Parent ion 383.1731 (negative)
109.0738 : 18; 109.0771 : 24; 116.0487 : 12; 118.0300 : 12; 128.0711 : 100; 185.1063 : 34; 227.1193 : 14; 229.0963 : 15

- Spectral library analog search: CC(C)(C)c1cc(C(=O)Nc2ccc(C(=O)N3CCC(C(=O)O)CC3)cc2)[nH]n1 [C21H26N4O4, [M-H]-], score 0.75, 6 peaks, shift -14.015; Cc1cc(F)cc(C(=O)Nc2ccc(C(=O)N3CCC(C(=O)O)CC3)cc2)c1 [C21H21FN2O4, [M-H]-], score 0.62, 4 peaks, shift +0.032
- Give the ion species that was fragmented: [M-H]-
- Formula: C20H24N4O4
- Which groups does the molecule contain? carboxylic acid; amide; benzene ring; piperidine; pyrazole
- Canonical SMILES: CCCc1cc(C(=O)Nc2ccc(C(=O)N3CCC(C(=O)O)CC3)cc2)[nH]n1
- Which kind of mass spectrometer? Bruker timsTOF Pro 2
- Energy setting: 60 eV
- CCS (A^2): 216.3
